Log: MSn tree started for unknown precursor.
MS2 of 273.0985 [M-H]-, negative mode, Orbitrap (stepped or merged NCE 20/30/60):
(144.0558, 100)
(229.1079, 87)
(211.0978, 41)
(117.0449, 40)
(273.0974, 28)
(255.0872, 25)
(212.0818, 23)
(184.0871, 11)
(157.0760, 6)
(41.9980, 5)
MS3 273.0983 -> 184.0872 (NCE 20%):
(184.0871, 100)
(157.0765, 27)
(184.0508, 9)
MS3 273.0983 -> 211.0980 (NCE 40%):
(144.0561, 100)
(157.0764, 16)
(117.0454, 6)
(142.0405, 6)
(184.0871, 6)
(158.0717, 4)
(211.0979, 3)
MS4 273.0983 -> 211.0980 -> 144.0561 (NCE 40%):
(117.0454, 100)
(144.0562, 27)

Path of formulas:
C13H13N4O3- -(C2H3NO3)-> C11H10N3-
C13H13N4O3- -(CH2O3)-> C12H11N4- -(C4H5N)-> C8H6N3-
formula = C13H14N4O3
smiles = NC(=O)CCC(Nc1ncnc2ccccc12)C(=O)O
